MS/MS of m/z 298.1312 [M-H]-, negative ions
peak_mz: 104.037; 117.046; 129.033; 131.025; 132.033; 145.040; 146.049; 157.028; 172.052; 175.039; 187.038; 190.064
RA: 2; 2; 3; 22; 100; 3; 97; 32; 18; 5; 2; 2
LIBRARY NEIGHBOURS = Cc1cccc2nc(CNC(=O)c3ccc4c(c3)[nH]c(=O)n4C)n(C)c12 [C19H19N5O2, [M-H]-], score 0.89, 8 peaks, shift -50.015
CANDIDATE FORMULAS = C15H17N5O2 (+0.8 ppm), C15H25NOS2 (+2.4 ppm), C13H22N3O3P (-4.7 ppm), C14H22ClN3O2 (-5.3 ppm); 25 CHNOPSFCl formulas within 10 ppm
FORMULA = C15H17N5O2
PRECURSOR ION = C15H16N5O2-
RDBE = 10
SMILES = Cn1ncc(CNC(=O)c2ccc3c(c2)[nH]c(=O)n3C)c1C
NAME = N-[(1,5-dimethyl-1H-pyrazol-4-yl)methyl]-1-methyl-2-oxo-2,3-dihydro-1H-1,3-benzodiazole-5-carboxamide
INSTRUMENT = Bruker timsTOF Pro 2
COLLISION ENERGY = 60 eV
CCS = 181.3
